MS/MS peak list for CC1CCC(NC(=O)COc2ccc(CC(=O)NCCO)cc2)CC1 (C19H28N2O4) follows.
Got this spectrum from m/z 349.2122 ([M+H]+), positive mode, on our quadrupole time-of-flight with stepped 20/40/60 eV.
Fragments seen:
Product m/z | RelativeIntensity | Ion
----- | ----- | -----
107.050 | 31 | C7H7O+
154.124 | 31 | C9H16NO+
164.072 | 18 | C9H10NO2+
253.119 | 100 | C12H17N2O4+
260.165 | 34 | C16H22NO2+
288.160 | 37 | C17H22NO3+
306.170 | 13 | C17H24NO4+
349.212 | 77 | C19H29N2O4+
CCS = 189.0
